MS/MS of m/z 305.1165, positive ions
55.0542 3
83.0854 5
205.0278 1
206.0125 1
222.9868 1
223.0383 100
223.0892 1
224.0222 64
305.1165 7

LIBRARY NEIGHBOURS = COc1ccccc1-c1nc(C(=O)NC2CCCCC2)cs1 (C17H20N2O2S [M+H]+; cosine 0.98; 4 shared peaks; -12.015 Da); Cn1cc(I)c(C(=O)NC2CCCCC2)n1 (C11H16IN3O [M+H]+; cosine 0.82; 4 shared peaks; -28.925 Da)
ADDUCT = [M+H]+
CANDIDATE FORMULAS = C15H17ClN4O (+0.4 ppm), C11H22ClFO6 (+1.1 ppm), C12H17F5O3 (-1.8 ppm), C13H21FN2OS2 (+4.2 ppm), C10H17ClF4N4 (+4.7 ppm); 26 CHNOPSFCl formulas within 5 ppm
FORMULA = C15H17ClN4O
PRECURSOR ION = C15H18ClN4O+
SMILES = O=C(NC1CCCCC1)c1ncn(-c2ccc(Cl)cc2)n1
NAME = 1-(4-chlorophenyl)-N-cyclohexyl-1H-1,2,4-triazole-3-carboxamide
INSTRUMENT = Orbitrap ID-X
COLLISION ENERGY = NCE 30%
